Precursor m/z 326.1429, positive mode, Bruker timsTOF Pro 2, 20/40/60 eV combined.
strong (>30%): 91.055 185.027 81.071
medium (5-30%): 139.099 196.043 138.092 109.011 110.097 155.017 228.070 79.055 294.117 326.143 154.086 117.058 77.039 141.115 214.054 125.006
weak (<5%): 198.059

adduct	[M+H]+
formula	C16H23NO4S
groups	methoxy, sulfonamide, benzene ring
smiles	COCc1ccccc1S(=O)(=O)N1CCOCC2(CCC2)C1
